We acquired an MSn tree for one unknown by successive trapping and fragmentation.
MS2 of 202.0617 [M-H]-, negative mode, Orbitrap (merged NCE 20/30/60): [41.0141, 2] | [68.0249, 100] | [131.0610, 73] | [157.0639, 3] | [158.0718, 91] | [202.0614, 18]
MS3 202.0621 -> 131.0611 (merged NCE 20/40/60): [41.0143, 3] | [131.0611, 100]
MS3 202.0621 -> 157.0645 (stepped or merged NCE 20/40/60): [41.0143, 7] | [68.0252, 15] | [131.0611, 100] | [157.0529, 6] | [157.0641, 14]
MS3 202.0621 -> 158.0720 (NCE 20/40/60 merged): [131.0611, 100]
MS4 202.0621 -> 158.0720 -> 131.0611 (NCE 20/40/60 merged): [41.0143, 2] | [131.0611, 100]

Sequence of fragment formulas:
C10H8N3O2- -(CHO2)-> C9H7N3-
C10H8N3O2- -(CO2)-> C9H8N3- -(CHN)-> C8H7N2-
1. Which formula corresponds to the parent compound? C10H9N3O2
2. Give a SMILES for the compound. Cc1cc(C(=O)O)ccc1-n1cncn1
